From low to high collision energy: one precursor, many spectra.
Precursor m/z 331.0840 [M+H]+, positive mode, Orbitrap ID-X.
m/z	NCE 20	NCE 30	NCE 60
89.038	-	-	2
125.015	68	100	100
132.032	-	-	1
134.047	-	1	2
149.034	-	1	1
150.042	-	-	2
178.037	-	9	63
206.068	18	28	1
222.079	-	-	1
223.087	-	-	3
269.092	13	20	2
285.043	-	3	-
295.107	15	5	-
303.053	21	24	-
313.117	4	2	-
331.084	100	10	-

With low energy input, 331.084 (C17H16ClN2O3+) is the prominent product ion; with high energy input, 125.015 (C7H6Cl+) is.
{"fragments": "303.053 C15H12ClN2O3+; 295.107 C17H15N2O3+; 269.092 C15H13N2O3+; 206.068 C10H10N2O3+; 178.037 C8H6N2O3+; 125.015 C7H6Cl+", "formula": "C17H15ClN2O3", "smiles": "CCOC(=O)c1cn2cccc(OCc3ccc(Cl)cc3)c2n1"}
